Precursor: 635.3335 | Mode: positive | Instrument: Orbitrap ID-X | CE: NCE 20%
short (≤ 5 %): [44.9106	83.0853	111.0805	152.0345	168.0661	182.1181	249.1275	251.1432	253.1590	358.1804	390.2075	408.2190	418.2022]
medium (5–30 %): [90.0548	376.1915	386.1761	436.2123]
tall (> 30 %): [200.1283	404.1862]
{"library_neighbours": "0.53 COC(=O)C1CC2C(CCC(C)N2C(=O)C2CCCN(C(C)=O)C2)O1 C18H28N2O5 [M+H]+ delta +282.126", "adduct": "[M+H-H2O]+", "neutral_mass": "652.3360", "formula": "C36H48N2O9", "precursor_ion": "C36H47N2O8+", "fragments": "436.2123 C26H30NO5+; 404.1862 C25H26NO4+; 200.1283 C10H18NO3+", "class": "Organic acids and derivatives / Carboxylic acids and derivatives", "smiles": "COC1C=CC=CC=CCC(OC(=O)C(C)NC(=O)C2CCCCC2)C(C)C(O)C(C)=CCCC2=C(O)C(=O)C=C(NC(=O)C1)C2=O", "name": "Hydroxymycotrienin A"}
